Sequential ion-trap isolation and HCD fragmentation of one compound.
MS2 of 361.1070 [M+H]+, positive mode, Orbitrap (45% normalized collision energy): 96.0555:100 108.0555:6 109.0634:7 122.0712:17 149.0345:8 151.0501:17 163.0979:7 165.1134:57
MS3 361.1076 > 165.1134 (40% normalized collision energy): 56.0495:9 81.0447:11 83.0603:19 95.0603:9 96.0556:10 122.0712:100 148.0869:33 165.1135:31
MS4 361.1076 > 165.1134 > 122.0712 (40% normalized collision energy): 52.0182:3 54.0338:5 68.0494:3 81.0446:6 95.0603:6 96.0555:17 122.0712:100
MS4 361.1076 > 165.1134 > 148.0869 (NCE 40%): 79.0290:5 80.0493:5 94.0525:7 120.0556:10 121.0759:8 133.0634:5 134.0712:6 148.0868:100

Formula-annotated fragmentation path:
C15H17N6O3S+ -(C7H4N2O3S)-> C8H13N4+ -(C2H5N)-> C6H8N3+
C15H17N6O3S+ -(C7H4N2O3S)-> C8H13N4+ -(H3N)-> C8H10N3+
{"formula": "C15H16N6O3S", "smiles": "O=c1[nH]c2ccc(S(=O)(=O)N3CCN(c4cccnn4)CC3)cc2[nH]1"}
